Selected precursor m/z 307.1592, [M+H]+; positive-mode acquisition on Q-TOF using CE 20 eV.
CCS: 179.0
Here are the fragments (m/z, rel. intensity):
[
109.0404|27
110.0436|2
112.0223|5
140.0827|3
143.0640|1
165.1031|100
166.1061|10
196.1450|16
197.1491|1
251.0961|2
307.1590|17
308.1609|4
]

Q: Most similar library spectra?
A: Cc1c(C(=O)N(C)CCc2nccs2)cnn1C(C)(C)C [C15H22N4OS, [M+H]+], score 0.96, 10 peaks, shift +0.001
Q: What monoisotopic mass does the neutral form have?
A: 306.1514
Q: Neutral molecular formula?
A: C15H22N4OS
Q: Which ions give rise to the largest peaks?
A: 196.1450 C10H18N3O+, 165.1031 C9H13N2O+, 112.0223 C5H6NS+, 109.0404 C5H5N2O+
Q: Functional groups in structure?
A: amide, pyrazole, thiazole
Q: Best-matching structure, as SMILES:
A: Cc1nn(C(C)(C)C)cc1C(=O)N(C)CCc1nccs1
